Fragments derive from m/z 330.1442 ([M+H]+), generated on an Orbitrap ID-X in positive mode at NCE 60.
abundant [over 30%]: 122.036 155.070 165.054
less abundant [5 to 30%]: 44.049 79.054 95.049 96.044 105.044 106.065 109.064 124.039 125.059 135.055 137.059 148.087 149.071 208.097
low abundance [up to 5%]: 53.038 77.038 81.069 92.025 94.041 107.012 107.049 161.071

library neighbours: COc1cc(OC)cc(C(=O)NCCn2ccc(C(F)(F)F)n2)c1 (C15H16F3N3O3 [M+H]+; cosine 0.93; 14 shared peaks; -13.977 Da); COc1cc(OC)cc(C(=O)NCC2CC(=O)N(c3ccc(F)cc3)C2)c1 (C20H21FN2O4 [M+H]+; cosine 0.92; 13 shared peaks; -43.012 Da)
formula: C17H19N3O4
fragments: 165.054 C9H9O3+, 149.071 C8H9N2O+, 137.059 C8H9O2+, 135.055 C7H7N2O+, 125.059 C7H9O2+, 109.064 C7H9O+, 105.044 C6H5N2+, 95.049 C6H7O+
rdbe: 10
groups: amide, methoxy, benzene ring, pyridine
smiles: COc1cc(OC)cc(C(=O)NCCNC(=O)c2ccccn2)c1
